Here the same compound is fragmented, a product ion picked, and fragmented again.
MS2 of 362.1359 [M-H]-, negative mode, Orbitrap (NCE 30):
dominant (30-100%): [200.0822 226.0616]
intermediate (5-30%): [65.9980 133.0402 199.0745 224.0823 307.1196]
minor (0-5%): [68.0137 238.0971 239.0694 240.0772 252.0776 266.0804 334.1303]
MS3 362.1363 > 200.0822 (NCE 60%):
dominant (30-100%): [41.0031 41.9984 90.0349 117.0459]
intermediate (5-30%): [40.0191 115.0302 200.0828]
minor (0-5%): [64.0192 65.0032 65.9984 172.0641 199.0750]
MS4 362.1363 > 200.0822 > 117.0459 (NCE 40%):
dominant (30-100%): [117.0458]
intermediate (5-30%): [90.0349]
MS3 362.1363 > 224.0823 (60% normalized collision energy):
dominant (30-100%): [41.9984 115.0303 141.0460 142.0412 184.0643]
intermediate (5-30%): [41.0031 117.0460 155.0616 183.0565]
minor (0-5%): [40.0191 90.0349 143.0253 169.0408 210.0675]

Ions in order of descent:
C18H16N7O2- -(C7H6N4O)-> C11H10N3O-
{"formula": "C18H17N7O2", "smiles": "Cc1cc(=O)[nH]c(-c2cccc(NC(=O)c3cn(CCCC#N)nn3)c2)n1"}
